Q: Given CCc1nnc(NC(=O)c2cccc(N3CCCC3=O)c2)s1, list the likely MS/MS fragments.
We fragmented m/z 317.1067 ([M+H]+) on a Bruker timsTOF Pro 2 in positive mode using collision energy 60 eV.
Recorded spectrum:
77.039 11 C6H5+
79.054 6 C6H7+
91.055 18
103.055 7 C8H7+
104.050 70 C7H6N+
105.070 8
115.055 31 C9H7+
117.058 53 C8H7N+
117.070 8 C9H9+
118.029 10 C7H4NO+
130.066 11 C9H8N+
131.073 13 C9H9N+
132.045 46 C8H6NO+
132.081 25 C9H10N+
160.076 100 C10H10NO+
188.072 8 C11H10NO2+
Ion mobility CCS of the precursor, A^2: 175.9
